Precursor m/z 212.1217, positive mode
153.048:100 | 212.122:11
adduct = [M+H]+
formula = C10H17N3S
fragments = 153.048 C7H9N2S+
class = Amines
smiles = CCCNC1CCc2nc(N)sc2C1
instrument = Orbitrap ID-X
collision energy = 20% (normalized)
